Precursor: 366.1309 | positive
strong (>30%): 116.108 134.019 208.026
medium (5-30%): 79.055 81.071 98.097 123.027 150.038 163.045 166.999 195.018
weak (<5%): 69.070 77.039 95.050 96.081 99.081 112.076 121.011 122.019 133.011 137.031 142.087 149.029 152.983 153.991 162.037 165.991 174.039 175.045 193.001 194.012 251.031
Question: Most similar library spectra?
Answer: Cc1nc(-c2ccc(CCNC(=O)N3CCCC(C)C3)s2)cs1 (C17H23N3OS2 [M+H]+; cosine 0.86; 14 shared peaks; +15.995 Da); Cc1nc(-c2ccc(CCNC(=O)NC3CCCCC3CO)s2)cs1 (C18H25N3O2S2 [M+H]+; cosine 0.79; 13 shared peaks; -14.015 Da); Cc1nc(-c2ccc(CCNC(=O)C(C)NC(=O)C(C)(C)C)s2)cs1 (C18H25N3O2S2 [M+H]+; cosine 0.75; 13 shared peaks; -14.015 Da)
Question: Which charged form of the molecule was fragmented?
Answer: [M+H]+
Question: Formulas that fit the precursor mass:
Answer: C13H20FN3O8 (+0.5 ppm), C17H23N3O2S2 (+1.2 ppm), C15H24ClNO7 (-1.4 ppm), C20H16F5N (+9.1 ppm); 100 CHNOPSFCl formulas within 10 ppm
Question: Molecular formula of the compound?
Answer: C17H23N3O2S2
Question: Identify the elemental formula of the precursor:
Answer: C17H24N3O2S2+
Question: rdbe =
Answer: 8
Question: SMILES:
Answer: Cc1nc(-c2ccc(CCNC(=O)N3CCC(CO)CC3)s2)cs1
Question: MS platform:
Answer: Bruker timsTOF Pro 2
Question: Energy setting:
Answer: 60 eV
Question: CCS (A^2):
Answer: 178.3
